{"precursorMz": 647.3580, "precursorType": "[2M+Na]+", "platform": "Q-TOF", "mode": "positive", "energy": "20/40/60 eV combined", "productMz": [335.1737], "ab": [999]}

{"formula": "C19H24N2O2"}
